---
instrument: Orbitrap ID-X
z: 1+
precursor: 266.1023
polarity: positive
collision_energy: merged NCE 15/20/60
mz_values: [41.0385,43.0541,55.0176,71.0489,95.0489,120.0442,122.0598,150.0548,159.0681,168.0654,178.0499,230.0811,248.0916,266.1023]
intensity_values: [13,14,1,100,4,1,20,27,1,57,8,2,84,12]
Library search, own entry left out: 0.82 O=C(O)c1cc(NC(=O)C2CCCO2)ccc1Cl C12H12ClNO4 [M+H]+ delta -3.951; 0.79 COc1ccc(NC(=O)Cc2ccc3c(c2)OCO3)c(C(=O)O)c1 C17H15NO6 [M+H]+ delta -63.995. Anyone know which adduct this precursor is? [M+H]+. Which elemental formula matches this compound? C13H15NO5. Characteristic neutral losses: H2O (water) to 248.0916. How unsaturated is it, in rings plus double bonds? 7. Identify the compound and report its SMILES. COc1ccc(NC(=O)C2CCCO2)c(C(=O)O)c1. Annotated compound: 5-methoxy-2-[(2S)-oxolane-2-amido]benzoic acid.
